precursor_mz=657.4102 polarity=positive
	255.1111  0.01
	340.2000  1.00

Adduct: [2M+Na]+
So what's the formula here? C18H27N3O2
Which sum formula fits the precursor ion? C36H54N6NaO4+
Product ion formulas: 340.2000 C18H27N3NaO2+
In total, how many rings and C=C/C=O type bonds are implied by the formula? 7
Proposed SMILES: COc1cccc(N2CCC(CNC(=O)NC3CCCC3)C2)c1
Identity: 1-cyclopentyl-3-{[1-(3-methoxyphenyl)pyrrolidin-3-yl]methyl}urea
Which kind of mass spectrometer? Bruker timsTOF Pro 2
Which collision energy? 40 eV
Collision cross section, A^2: 244.2
